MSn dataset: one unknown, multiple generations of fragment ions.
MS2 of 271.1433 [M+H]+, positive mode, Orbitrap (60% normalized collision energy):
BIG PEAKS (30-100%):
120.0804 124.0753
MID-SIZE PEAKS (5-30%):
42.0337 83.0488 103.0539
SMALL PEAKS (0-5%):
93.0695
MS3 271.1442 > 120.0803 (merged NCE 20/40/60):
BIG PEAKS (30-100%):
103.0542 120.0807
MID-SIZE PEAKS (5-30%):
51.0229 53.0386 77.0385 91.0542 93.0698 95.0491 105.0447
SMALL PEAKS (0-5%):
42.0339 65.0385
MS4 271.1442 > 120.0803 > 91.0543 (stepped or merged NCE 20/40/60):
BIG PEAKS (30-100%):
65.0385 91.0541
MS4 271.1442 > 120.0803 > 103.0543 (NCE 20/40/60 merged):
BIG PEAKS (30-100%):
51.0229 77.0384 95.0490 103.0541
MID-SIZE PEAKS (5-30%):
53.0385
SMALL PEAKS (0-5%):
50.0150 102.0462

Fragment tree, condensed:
C16H19N2O2+ -(C8H9NO2)-> C8H10N+ -(CH3N)-> C7H7+
C16H19N2O2+ -(C8H9NO2)-> C8H10N+ -(H3N)-> C8H7+
formula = C16H18N2O2
smiles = Cc1ccc(C2NC(Cc3ccccc3)C(=O)N2C)o1
